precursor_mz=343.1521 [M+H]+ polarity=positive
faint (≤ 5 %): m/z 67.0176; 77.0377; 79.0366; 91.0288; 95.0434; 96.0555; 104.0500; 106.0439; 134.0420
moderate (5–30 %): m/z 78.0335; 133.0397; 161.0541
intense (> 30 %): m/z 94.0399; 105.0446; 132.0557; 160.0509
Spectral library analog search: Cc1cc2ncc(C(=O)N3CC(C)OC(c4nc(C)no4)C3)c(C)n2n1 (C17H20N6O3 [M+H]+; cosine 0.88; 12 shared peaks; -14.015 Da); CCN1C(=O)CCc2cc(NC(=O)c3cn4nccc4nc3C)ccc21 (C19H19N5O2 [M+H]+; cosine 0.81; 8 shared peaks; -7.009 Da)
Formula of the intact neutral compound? C16H18N6O3
Major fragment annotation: 160.0509 C8H6N3O+, 132.0557 C7H6N3+, 94.0399 C4H4N3+
Output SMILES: Cc1noc(C2CN(C(=O)c3cn4nccc4nc3C)CC(C)O2)n1
What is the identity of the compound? (2R,6R)-2-methyl-6-(3-methyl-1,2,4-oxadiazol-5-yl)-4-{5-methylpyrazolo[1,5-a]pyrimidine-6-carbonyl}morpholine
Instrument: Bruker timsTOF Pro 2
Energy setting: 60 eV
Collision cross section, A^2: 180.9
